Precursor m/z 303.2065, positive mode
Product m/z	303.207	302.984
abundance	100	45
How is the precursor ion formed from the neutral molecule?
[M+H]+
Candidate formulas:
C18H26N2O2 (-0.7 ppm), C13H27ClN6 (+2.2 ppm), C11H26N8S (-2.9 ppm), C13H26F4N2O (+3.6 ppm), C15H27FN2O3 (-4.5 ppm); 7 CHNOPSFCl formulas within 5 ppm
Empirical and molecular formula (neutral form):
C18H26N2O2
Which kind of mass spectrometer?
Orbitrap ID-X
Energy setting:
NCE 20
